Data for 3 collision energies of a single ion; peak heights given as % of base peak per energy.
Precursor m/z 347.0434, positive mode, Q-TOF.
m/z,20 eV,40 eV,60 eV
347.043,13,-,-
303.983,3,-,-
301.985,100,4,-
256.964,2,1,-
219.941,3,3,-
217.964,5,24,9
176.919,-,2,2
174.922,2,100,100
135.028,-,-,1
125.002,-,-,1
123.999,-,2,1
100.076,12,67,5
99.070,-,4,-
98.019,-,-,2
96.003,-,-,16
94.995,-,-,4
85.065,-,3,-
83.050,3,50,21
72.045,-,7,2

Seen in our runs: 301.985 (C11H13BrNO2S+) tops the low-energy scan, 174.922 (C5H4BrS+) tops the high-energy scan.
Q: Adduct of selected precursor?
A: [M+H]+
Q: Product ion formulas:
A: 301.985 C11H13BrNO2S+, 217.964 C7H9BrNS+, 174.922 C5H4BrS+, 100.076 C5H10NO+, 83.050 C5H7O+
Q: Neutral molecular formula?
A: C13H19BrN2O2S
Q: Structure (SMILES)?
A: CN(C)C(C(=O)NCC1CCCO1)c1cc(Br)cs1
